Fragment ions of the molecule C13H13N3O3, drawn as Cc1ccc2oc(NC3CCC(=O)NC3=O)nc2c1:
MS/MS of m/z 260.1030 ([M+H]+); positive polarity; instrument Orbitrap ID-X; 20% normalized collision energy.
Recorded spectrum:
<p m="149.0710" h="45"/>, <p m="187.0868" h="7"/>, <p m="215.0819" h="52"/>, <p m="232.1083" h="7"/>, <p m="233.0926" h="3"/>, <p m="260.1033" h="100"/>
